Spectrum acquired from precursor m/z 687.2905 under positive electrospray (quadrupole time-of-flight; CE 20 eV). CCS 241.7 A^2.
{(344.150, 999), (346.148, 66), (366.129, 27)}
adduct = [2M+H]+
formula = C17H23F2NO2S
precursor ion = C34H47F4N2O4S2+
rdbe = 6
